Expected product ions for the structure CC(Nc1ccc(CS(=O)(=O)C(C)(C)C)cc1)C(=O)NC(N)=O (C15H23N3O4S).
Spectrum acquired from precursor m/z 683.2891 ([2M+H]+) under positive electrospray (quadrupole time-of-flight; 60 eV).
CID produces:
m/z:
177.103,203.084,220.109,203.089,132.084,133.086,160.076,115.052,132.077,178.097,221.122,221.108
rel. int.:
1.000,0.815,0.730,0.129,0.068,0.052,0.051,0.050,0.045,0.041,0.041,0.040
assignment:
C10H13N2O+,-,C11H14N3O2+,-,-,-,C10H10NO+,C4H7N2O2+,C4H10N3O2+,C9H12N3O+,-,-
CCS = 246.9
